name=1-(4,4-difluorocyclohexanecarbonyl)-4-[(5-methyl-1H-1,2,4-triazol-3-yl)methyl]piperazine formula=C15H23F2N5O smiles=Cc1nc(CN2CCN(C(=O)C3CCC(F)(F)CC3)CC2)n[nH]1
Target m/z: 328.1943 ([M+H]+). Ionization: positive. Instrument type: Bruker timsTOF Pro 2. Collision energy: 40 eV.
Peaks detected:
mass/charge  Abund
99.0598      1.00
119.0666     0.88
170.0979     0.58
